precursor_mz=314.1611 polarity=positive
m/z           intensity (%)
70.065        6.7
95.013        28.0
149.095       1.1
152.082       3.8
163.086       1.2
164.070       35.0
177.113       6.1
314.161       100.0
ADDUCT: [M+H]+
CANDIDATE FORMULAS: C16H19N5O2 (-0.2 ppm), C11H19F4N5O (+4.0 ppm), C13H25F2NO3S (+4.8 ppm); 13 CHNOPSFCl formulas within 5 ppm
FORMULA: C16H19N5O2
FRAGMENTS: 164.070 C9H10NO2+; 95.013 C5H3O2+; 70.065 C4H8N+
SMILES: CC1CN=C2C=C(N3CCN(C(=O)c4ccco4)CC3)N=CN21
NAME: 1-(FURAN-2-CARBONYL)-4-{3-METHYL-2H,3H-IMIDAZO[1,2-C]PYRIMIDIN-7-YL}PIPERAZINE
INSTRUMENT: Orbitrap ID-X
COLLISION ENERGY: merged NCE 20/60
